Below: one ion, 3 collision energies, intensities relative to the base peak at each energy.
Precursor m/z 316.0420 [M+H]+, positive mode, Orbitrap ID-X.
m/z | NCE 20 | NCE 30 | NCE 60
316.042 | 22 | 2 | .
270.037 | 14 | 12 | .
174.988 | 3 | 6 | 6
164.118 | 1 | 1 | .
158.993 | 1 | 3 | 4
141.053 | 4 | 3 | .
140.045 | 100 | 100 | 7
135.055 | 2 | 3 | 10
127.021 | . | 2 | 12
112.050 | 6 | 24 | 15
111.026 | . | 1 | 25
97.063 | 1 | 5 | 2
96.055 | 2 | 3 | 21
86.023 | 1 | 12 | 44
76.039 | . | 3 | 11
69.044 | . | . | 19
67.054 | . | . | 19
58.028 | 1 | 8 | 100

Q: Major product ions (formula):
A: 270.037 C10H12N3O2S2+; 140.045 C5H6N3O2+; 112.050 C4H6N3O+; 111.026 C6H7S+; 96.055 C4H6N3+; 69.044 C3H5N2+
Q: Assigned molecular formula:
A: C11H13N3O4S2
Q: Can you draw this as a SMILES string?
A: Cc1cc(S(=O)(=O)Nc2cnn(CC(=O)O)c2)c(C)s1
